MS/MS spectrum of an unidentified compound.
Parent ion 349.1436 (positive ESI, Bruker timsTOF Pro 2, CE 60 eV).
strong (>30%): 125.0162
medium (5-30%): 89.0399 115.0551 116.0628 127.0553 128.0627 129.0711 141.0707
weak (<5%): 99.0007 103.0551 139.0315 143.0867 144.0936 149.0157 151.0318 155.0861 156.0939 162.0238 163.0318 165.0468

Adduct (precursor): [M+H]+. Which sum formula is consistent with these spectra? C17H21ClN4O2. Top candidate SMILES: c1c(Cl)cccc1C1(CNC(=O)CCn2ccnn2)CCOCC1.
